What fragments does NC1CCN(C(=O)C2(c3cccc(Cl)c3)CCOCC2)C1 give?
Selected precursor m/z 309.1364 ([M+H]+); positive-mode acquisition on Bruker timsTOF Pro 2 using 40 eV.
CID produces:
Strong [30-100%]:
125.0162 [C7H6Cl+],130.0786 [C10H10+],139.0318 [C8H8Cl+],142.0787 [C11H10+],151.0319 [C9H8Cl+],165.0476 [C10H10Cl+],177.0475 [C11H10Cl+]
Medium [5-30%]:
115.0549 [C9H7+],129.0704 [C10H9+],137.0160 [C8H6Cl+],141.0707 [C11H9+],195.0581 [C11H12ClO+]
CCS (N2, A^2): 167.2
